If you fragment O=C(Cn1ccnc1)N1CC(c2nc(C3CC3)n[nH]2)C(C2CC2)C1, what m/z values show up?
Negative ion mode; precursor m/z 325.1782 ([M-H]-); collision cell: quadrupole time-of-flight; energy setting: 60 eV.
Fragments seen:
intense [>30%]	174.104 [C10H12N3-]
moderate [5-30%]	217.147 [C12H17N4-], 172.088 [C10H10N3-], 158.073 [C9H8N3-], 134.072 [C7H8N3-], 122.072 [C6H8N3-], 121.064 [C8H9O-]
faint [<5%]	215.130 [C12H15N4-], 161.096, 147.080, 147.067 [C7H7N4-]
Ion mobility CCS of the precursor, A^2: 187.0
